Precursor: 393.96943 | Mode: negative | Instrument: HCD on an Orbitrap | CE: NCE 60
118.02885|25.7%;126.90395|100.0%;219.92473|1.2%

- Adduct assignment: [M-H]-
- What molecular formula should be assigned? C14H10IN3O3
- Canonical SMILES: N#Cc1ccccc1OCC(=O)NN=Cc1ccc(I)o1
